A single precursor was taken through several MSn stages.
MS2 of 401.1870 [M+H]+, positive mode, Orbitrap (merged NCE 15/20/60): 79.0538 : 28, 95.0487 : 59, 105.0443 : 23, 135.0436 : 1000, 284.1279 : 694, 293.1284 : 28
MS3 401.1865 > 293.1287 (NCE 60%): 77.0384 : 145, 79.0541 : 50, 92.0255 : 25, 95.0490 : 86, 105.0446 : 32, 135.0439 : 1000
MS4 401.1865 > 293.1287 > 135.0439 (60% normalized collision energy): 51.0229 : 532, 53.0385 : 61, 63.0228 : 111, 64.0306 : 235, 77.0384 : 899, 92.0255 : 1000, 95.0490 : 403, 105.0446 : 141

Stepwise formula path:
C25H25N2O3+ -(C7H8O)-> C18H17N2O2+ -(C10H10N2)-> C8H7O2+
- Predicted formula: C25H24N2O3
- Compound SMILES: COc1ccc(C(CNC(=O)c2ccccc2OC)c2c[nH]c3ccccc23)cc1
